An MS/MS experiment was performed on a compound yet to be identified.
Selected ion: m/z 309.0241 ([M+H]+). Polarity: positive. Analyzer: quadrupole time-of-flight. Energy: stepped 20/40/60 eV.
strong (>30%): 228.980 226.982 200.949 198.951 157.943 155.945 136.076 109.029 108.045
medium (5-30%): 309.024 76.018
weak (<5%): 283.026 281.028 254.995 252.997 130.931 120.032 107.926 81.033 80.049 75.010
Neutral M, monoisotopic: 308.0160. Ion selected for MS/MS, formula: C13H14BrN2O2+. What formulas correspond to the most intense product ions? 226.982 C8H8BrN2O+, 198.951 C6H4BrN2O+, 155.945 C5H3BrN+, 136.076 C8H10NO+, 109.029 C6H5O2+, 108.045 C6H6NO+, 81.033 C5H5O+, 76.018 C5H2N+. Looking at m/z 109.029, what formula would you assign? C6H5O2+. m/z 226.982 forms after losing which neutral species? C5H6O. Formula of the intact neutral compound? C13H13BrN2O2. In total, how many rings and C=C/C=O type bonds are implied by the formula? 8. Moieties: amide, pyridine, furan, aryl bromide. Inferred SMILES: c1cc(N(CC)C(=O)c2occc2C)ncc1Br.
